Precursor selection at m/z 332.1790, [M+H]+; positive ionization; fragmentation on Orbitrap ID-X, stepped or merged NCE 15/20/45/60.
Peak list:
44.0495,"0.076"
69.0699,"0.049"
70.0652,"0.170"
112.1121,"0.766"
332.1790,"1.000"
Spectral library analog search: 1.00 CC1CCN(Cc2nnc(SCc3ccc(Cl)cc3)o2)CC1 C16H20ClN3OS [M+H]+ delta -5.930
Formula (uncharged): C18H25N3OS
Calculated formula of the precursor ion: C18H26N3OS+
Can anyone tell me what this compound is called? N-(3-cyano-4-methyl-4,5,6,7-tetrahydro-1-benzothien-2-yl)-2-(4-methyl-1-piperidinyl)acetamide
Translate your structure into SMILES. CC1CCN(CC(=O)Nc2sc3c(c2C#N)C(C)CCC3)CC1
